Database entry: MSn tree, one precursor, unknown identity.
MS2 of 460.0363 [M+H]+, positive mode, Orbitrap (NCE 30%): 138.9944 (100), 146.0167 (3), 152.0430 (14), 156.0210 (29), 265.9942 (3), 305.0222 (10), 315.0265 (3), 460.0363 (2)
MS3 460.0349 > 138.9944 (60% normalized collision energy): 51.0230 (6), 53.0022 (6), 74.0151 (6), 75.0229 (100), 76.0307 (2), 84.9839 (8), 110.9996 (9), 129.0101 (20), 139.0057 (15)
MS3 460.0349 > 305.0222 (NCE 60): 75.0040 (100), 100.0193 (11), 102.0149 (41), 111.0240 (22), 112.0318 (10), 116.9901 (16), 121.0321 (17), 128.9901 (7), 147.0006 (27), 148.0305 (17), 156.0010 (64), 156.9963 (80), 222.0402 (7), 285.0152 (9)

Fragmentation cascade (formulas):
C18H12Cl2F4N5O+ -(C11H8ClF4N5)-> C7H4ClO+
1. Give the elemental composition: C18H11Cl2F4N5O
2. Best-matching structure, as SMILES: O=C(NC(=Nc1cc(C(F)(F)F)[nH]n1)Nc1cc(F)cc(Cl)c1)c1cccc(Cl)c1
3. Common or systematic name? Parimifasor
